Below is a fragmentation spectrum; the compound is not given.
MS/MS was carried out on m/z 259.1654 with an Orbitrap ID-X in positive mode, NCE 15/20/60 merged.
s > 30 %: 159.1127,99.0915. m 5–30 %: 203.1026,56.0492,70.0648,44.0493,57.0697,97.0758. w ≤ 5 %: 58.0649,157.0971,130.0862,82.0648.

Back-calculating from [M+H]+, 259.1654 - 1.0073 yields a neutral mass of 258.1581 Da.
Candidates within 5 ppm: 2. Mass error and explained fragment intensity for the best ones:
C12H22N2O4 +0.6 ppm, 100%
C13H18N6 -4.5 ppm, 41%
With C12H22N2O4, the peak at m/z 159.1127 becomes C7H15N2O2+; with C13H18N6 it stays unassigned.
Going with C12H22N2O4 here - most fragments fit it, +0.6 ppm off, RDBE 3.
Fragment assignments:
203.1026 C8H15N2O4+, loss of butene (C4H8)
159.1127 C7H15N2O2+, loss of a Boc group, as isobutene + CO2 (C5H8O2)
99.0915 C5H11N2+, loss of C7H12O4
97.0758 C5H9N2+, loss of C7H14O4
70.0648 C4H8N+, loss of C8H15NO4
58.0649 C3H8N+, loss of C9H15NO4
57.0697 C4H9+, loss of C8H14N2O4; butyl cation
56.0492 C3H6N+, loss of C9H17NO4
44.0493 C2H6N+, loss of C10H17NO4
Possible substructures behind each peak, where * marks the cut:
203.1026 *OC(=O)N1CC(C(=O)OC)NCC1C
159.1127 *N1CC(C(=O)OC)NCC1C
99.0915 *C1CN(*)C(C)CN1
97.0758 *C1CN(*)C(C)CN1
Correct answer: O=C(OC)C1CN(C(=O)OC(C)(C)C)C(C)CN1 with formula C12H22N2O4
